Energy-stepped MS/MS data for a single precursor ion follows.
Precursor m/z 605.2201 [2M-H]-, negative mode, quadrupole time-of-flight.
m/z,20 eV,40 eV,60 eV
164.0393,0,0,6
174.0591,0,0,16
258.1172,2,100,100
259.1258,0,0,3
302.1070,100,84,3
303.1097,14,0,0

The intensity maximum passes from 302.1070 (C13H20NO5S-) at low energy to 258.1172 (C12H20NO3S-) at high energy.
{"fragments": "302.1070 C13H20NO5S-, 258.1172 C12H20NO3S-, 174.0591 C7H12NO2S-", "formula": "C13H21NO5S", "smiles": "COCC1(S(=O)(=O)N2CCC3(C(=O)O)CCCC23)CC1", "name": "rac-(3aR,6aS)-1-{[1-(methoxymethyl)cyclopropyl]sulfonyl}-octahydrocyclopenta[b]pyrrole-3a-carboxylic acid"}
